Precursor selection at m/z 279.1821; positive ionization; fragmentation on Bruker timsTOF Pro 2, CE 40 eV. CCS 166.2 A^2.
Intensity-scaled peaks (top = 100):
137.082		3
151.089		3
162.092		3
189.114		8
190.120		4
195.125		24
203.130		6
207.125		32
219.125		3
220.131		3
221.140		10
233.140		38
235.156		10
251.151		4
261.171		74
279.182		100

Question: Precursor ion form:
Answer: [M+H]+
Question: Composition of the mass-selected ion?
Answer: C14H23N4O2+
Question: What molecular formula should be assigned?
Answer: C14H22N4O2
Question: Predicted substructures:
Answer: alcohol; aniline nitrogen; pyrrolidine; pyrimidine
Question: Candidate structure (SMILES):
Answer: C1CC(CO)N(c2cc(N3CCCOCC3)ncn2)C1
